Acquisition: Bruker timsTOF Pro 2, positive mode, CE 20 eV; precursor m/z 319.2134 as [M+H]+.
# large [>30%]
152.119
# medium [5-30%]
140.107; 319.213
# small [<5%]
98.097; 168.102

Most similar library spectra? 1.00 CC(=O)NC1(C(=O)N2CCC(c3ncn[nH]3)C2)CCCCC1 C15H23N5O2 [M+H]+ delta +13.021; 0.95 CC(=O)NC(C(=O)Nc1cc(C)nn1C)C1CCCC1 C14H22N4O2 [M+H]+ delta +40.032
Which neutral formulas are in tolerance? C17H26N4O2 (+1.7 ppm), C15H31N2O3P (-3.5 ppm), C12H26F4N4O (+5.8 ppm); 13 CHNOPSFCl formulas within 10 ppm
Anyone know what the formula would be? C17H26N4O2
What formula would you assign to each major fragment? 168.102 C9H14NO2+; 152.119 C8H14N3+; 140.107 C8H14NO+
Enter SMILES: CC(=O)NC1(C(=O)N2CCC(c3nccn3C)C2)CCCCC1
Name: N-{1-[3-(1-methyl-1H-imidazol-2-yl)pyrrolidine-1-carbonyl]cyclohexyl}acetamide
